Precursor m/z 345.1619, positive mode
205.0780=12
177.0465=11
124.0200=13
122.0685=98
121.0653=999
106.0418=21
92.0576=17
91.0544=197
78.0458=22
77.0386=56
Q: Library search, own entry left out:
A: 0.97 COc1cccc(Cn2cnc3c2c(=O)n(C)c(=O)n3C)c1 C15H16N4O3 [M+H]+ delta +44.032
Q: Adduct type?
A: [M+H]+
Q: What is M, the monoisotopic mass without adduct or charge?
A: 344.1536
Q: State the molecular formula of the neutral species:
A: C19H21FN2O3
Q: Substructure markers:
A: 91.0544 = benzyl/tropylium, 77.0386 = phenyl
Q: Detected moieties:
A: amide, methoxy, benzene ring, pyridine, aryl fluoride
Q: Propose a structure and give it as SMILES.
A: COc1cccc(CN(CC2CCCO2)C(=O)c2ccc(F)cn2)c1
Q: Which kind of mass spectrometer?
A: Bruker timsTOF Pro 2
Q: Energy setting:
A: 40 eV
Q: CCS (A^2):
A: 178.3
